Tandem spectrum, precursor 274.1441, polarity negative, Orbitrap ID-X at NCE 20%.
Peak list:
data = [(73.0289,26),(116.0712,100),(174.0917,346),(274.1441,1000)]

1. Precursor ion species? [M-H]-
2. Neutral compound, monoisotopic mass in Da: 275.1521
3. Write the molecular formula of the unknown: C16H21NO3
4. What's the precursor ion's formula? C16H20NO3-
5. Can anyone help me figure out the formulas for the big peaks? 174.0917 C11H12NO-, 116.0712 C5H10NO2-
6. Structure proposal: CC(NC(=O)C1CCc2ccccc2C1)C(C)C(=O)O
7. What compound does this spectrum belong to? 2-methyl-3-[(1,2,3,4-tetrahydronaphthalen-2-yl)formamido]butanoic acid
